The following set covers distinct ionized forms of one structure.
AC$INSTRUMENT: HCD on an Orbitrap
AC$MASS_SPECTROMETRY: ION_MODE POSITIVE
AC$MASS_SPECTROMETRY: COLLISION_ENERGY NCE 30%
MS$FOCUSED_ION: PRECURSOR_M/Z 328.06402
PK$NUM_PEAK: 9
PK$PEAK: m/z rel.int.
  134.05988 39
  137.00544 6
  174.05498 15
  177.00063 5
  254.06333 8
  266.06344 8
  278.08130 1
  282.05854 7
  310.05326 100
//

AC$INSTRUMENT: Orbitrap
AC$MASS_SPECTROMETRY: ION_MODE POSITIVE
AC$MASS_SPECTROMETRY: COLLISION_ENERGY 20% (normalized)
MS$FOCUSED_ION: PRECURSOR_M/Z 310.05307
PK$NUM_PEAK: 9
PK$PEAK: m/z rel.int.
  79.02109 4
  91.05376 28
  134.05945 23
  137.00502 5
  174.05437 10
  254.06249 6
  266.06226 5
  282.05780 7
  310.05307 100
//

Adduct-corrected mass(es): 327.0567 from 328.06402 as [M+H]+, 327.0564 from 310.05307 as [M+H-H2O]+.
Formula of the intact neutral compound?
C17H13NO4S
For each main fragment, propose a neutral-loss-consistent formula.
from the [M+H-H2O]+ precursor, 282.05780 C16H12NO2S+, 266.06226 C16H12NOS+, 254.06249 C15H12NOS+, 174.05437 C10H8NO2+, 134.05945 C8H8NO+
Which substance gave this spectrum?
2-[(1,2-Dihydro-4-hydroxy-1-methyl-2-oxo-3-quinolinyl)thio]benzoic acid
Structure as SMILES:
Cn1c(=O)c(Sc2ccccc2C(=O)O)c(O)c2ccccc21
